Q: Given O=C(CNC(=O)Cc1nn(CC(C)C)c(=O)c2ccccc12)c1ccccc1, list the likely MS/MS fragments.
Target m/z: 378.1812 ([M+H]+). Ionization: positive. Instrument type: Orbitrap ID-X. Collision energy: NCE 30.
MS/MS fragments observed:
215.1181  100 [C13H15N2O+]
243.1130  77 [C14H15N2O2+]
136.0758  30 [C8H10NO+]
146.0601  14 [C9H8NO+]
187.0504  12 [C10H7N2O2+]
70.0650  10
118.0651  7 [C8H8N+]
198.0916  6 [C13H12NO+]
378.1820  6 [C22H24N3O3+]
173.0713  5 [C10H9N2O+]
119.0492  4 [C8H7O+]
159.0554  4 [C9H7N2O+]
